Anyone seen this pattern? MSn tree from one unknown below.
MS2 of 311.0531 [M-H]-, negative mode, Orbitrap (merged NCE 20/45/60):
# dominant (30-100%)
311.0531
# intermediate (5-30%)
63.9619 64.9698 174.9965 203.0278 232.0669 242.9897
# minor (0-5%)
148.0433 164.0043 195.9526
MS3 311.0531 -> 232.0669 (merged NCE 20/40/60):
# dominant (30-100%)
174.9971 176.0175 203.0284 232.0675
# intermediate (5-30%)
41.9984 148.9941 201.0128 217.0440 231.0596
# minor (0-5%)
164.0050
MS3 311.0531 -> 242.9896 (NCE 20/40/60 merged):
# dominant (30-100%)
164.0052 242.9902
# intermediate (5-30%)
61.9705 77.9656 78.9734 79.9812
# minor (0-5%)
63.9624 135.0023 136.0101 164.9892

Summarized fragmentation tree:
C13H15N2O3S2- -(C5H8)-> C8H7N2O3S2-
1. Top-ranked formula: C13H16N2O3S2
2. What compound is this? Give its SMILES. Cn1c(=O)sc2cc(S(=O)(=O)NC3CCCC3)ccc21
